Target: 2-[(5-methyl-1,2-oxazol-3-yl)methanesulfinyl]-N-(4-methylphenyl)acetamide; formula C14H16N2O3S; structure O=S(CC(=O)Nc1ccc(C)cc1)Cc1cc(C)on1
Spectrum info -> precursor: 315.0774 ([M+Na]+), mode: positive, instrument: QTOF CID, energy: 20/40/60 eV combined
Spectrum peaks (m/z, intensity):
[219.033, 100]
[315.078, 30]
[171.065, 6]
[221.029, 6]
[167.002, 5]
[285.066, 4]
CCS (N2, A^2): 172.3
